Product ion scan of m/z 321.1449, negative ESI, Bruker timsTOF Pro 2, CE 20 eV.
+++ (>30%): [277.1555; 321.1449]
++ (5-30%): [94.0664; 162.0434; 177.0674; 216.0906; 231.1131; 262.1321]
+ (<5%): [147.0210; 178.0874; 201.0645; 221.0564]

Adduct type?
[M-H]-
Neutral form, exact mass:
322.1529
Which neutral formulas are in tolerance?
C19H27ClS (-0.1 ppm), C16H22N2O5 (-2.2 ppm), C19H21F3O (-7.1 ppm), C17H20F2N2O2 (+9.0 ppm); 38 CHNOPSFCl formulas within 10 ppm
Assigned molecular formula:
C16H22N2O5
Note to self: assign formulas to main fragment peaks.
277.1555 C15H21N2O3-; 231.1131 C13H15N2O2-; 216.0906 C12H12N2O2-; 177.0674 C9H9N2O2-; 162.0434 C8H6N2O2-
What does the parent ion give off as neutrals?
CO2 (carbon dioxide) to 277.1555
Predicted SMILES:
CCOC1CC(NC(=O)c2cc(OC)ccn2)(C(=O)O)C1(C)C
